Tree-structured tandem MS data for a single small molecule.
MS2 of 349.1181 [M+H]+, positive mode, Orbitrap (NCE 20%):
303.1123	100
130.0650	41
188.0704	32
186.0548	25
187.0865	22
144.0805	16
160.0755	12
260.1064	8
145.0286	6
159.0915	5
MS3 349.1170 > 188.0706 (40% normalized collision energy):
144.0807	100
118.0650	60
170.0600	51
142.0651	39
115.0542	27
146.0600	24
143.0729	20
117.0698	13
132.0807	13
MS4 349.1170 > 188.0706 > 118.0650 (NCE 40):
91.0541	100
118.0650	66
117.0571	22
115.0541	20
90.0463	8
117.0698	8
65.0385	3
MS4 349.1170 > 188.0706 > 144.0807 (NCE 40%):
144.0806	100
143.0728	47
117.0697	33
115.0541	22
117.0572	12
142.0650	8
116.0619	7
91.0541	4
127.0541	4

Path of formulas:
C20H17N2O4+ -(C9H7NO2)-> C11H10NO2+ -(C3H2O2)-> C8H8N+
C20H17N2O4+ -(C9H7NO2)-> C11H10NO2+ -(CO2)-> C10H10N+
1. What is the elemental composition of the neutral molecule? C20H16N2O4
2. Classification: Organic acids and derivatives > Carboxylic acids and derivatives > Amino acids, peptides, and analogues
3. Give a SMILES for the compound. c1cccc2[nH]cc(CC(NC(=O)c3cc4ccccc4o3)C(=O)O)c12
